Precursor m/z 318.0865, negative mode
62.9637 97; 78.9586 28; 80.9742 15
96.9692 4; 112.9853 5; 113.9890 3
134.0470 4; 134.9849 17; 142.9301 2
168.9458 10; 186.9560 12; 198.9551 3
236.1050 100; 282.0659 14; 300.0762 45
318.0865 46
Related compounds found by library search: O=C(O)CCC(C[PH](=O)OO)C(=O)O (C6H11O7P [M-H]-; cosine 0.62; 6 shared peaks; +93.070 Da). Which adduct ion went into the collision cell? [M-H]-. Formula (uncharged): C9H23NO7P2. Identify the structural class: Organic acids and derivatives > Organic phosphonic acids and derivatives > Bisphosphonates. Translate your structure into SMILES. CCCCCN(C)CCC(O)(P(=O)(O)O)P(=O)(O)O. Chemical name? Ibandronic Acid. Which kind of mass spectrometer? Orbitrap ID-X. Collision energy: stepped or merged NCE 20/30/60.
